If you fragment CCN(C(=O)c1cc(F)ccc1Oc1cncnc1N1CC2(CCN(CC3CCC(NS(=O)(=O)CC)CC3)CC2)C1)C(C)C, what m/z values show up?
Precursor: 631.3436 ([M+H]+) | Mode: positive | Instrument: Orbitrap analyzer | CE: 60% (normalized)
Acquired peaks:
Big peaks (>30%)	110.0963, 95.0853
Mid-size peaks (5-30%)	341.1417, 244.0523, 232.0523, 190.0301, 124.1120, 109.0885, 96.0806, 93.0697, 82.0649, 67.0540
